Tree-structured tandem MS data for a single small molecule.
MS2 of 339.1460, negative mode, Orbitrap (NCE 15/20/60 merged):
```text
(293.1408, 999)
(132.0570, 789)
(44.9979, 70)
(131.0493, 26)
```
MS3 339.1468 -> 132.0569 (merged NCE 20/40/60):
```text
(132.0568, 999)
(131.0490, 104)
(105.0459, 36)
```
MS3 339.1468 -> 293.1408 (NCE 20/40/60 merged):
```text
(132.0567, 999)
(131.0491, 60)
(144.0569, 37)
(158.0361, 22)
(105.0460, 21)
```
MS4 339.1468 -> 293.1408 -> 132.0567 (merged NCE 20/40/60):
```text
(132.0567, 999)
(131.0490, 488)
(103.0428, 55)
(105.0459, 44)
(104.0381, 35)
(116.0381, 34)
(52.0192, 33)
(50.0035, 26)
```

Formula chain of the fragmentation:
C18H19N4O3- -(C11H13NO3)-> C7H6N3-
C18H19N4O3- -(CH2O2)-> C17H17N4O- -(C10H11NO)-> C7H6N3-
Adduct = [M+HCOO]-
Formula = C17H18N4O
Smiles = CC(CNC(=O)Nc1ccc2[nH]ncc2c1)c1ccccc1
